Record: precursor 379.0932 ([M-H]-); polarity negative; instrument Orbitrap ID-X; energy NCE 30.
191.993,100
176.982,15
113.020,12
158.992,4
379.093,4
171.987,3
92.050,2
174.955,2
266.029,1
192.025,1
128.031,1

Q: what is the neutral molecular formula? C18H18F2N2O3S. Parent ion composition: C18H17F2N2O3S-. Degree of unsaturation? 10. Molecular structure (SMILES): O=C(Nc1ccccc1)C1CCN(S(=O)(=O)c2cccc(F)c2F)CC1.
